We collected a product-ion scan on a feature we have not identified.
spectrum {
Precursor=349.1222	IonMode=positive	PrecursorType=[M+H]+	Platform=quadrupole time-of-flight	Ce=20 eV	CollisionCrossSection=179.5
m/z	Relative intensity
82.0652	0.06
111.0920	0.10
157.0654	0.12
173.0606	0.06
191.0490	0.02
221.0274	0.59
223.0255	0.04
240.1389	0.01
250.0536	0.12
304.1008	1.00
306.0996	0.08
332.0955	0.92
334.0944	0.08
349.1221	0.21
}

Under [M+H]+, neutral M equals 349.1222 - 1.0073 = 348.1149 Da.
93 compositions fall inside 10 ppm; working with C17H20N2O4S (+1.6 ppm; RDBE 9).
Reading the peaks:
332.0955 C17H18NO4S+, loss of ammonia (H3N)
304.1008 C16H18NO3S+, loss of formamide (or NH3 + CO) (CH3NO)
250.0536 C12H12NO3S+, loss of C5H9NO
221.0274 C11H9O3S+, loss of C6H12N2O
157.0654 C11H9O+, loss of C6H12N2O3S
We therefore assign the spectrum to COc1ccc2cc(S(=O)(=O)N3CCC(C(N)=O)CC3)ccc2c1, a compound of formula C17H20N2O4S.
